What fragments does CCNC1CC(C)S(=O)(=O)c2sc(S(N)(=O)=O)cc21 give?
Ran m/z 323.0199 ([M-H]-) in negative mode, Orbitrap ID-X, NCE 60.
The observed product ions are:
77.965	1.000
80.980	0.082
63.962	0.056
154.033	0.055
95.991	0.025
